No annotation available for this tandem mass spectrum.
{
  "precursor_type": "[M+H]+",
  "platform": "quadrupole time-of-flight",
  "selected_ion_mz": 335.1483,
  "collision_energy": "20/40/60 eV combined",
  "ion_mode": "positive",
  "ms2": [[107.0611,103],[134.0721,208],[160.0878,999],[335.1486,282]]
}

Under [M+H]+, neutral M equals 335.1483 - 1.0073 = 334.1410 Da.
57 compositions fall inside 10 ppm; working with C17H17F3N4 (+1.5 ppm; RDBE 10).
Diagnostic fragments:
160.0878 C9H10N3+, loss of C8H8F3N
134.0721 C7H8N3+, loss of C10H10F3N
Confirmed: Cc1cc(C)n2cc(CNc3ccccc3CC(F)(F)F)nc2n1 (C17H17F3N4).
